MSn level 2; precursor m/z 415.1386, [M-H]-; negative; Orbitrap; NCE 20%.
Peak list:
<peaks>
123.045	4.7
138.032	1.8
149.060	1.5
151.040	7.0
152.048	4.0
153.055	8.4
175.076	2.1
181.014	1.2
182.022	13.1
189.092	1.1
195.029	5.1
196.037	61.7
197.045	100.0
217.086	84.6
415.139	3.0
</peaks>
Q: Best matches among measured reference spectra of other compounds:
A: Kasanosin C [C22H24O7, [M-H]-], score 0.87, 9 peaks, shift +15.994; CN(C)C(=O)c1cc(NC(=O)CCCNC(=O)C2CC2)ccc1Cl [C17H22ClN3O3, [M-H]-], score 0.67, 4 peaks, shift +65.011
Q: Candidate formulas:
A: C22H24O8 (-3.0 ppm), C25H27Cl2F (-3.6 ppm), C13H26F2N6O3S2 (-4.1 ppm), C15H24ClF3N4O4 (+4.9 ppm); 88 CHNOPSFCl formulas within 5 ppm
Q: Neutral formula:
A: C22H24O8
Q: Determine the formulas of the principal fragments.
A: 217.086 C13H13O3-; 197.045 C9H9O5-; 196.037 C9H8O5-
Q: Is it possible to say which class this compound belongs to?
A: Organoheterocyclic compounds / Azaphilones
Q: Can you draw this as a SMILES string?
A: CC=CC1=CC2=C(CO1)C(=O)C(C)(O)C(OC(=O)c1c(O)cc(OC)c(O)c1C)C2
